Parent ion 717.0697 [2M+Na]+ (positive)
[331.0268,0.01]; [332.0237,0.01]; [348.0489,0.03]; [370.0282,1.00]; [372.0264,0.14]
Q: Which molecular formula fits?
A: C15H13N3O3S2
Q: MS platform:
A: Bruker timsTOF Pro 2
Q: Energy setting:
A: 20/40/60 eV combined
Q: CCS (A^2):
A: 254.6
